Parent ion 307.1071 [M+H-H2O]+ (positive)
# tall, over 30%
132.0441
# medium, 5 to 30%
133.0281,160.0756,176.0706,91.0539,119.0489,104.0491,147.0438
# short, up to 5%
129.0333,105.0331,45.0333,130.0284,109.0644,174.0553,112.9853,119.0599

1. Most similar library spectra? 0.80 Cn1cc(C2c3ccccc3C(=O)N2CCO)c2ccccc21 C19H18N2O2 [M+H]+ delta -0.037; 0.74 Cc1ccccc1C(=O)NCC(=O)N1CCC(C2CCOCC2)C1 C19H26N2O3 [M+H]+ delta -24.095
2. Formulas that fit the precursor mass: C18H16N2O4 (-1.9 ppm), C8H20ClF3N6S (-2.1 ppm), C11H13FN8O3 (+2.8 ppm), C11H21F4O4P (-3.0 ppm); 32 CHNOPSFCl formulas within 5 ppm
3. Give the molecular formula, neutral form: C18H16N2O4
4. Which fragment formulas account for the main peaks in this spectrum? 176.0706 C10H10NO2+, 160.0756 C10H10NO+, 147.0438 C9H7O2+, 133.0281 C8H5O2+, 132.0441 C8H6NO+, 119.0489 C8H7O+, 104.0491 C7H6N+, 91.0539 C7H7+
5. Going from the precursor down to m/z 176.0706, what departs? C8H5NO
6. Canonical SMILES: O=C1c2ccccc2C(O)N1CCN1C(=O)c2ccccc2C1O
7. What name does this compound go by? 2,2'-ethane-1,2-diylbis(3-hydroxy-2,3-dihydro-1H-isoindol-1-one)
8. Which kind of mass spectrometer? Orbitrap ID-X
9. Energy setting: 60% (normalized)
